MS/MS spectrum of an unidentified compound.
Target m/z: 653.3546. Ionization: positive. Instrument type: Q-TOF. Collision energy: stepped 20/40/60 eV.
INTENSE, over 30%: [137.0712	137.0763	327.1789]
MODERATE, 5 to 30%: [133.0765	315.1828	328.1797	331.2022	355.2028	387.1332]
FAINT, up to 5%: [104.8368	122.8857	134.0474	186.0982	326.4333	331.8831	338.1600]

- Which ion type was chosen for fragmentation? [2M+H]+
- Which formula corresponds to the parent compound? C18H22N4O2
- Which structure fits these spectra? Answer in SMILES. CCc1nn(C)cc1C(=O)NC1CCC(=O)NC1c1ccccc1
